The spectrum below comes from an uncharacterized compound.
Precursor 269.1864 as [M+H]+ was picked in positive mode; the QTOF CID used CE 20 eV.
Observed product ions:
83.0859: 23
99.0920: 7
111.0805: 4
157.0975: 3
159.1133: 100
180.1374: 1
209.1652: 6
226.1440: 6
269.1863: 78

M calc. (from [M+H]+): 269.1864 - 1.0073 = 268.1791 Da
Mass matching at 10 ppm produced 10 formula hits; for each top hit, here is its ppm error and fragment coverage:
C14H24N2O3 +1.6 ppm, 99%
C12H26F2N2S +2.4 ppm, 23%
C8H25N6O2P +5.5 ppm, 91%
C7H21FN8O2 +7.4 ppm, 91%
C12H21FN6 -7.6 ppm, 20%
The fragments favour C14H24N2O3 (+1.6 ppm; RDBE 4).
Working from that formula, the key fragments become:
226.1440 C12H20NO3+, loss of C2H5N
209.1652 C12H21N2O+, loss of acetic acid (C2H4O2)
159.1133 C7H15N2O2+, loss of C7H10O
157.0975 C7H13N2O2+, loss of C7H12O
111.0805 C7H11O+, loss of C7H14N2O2
99.0920 C5H11N2+, loss of C9H14O3
83.0859 C6H11+, loss of C8H14N2O3
Interpreted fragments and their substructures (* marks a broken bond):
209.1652 *CN1CCN(C(=O)C2CCCCC2)CC1
159.1133 *N1CCN(CCC(=O)O)CC1
157.0975 *N1CCN(CCC(=O)O)CC1
111.0805 *C(=O)C1CCCCC1
Structure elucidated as O=C(O)CCN1CCN(C(=O)C2CCCCC2)CC1; its formula is C14H24N2O3.
